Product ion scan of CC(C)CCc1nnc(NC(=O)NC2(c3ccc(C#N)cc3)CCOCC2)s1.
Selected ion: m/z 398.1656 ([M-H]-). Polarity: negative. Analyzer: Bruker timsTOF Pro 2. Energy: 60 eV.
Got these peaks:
72.987: 1.00, 170.076: 0.56, 109.078: 0.25, 128.053: 0.04, 101.043: 0.02, 102.036: 0.02
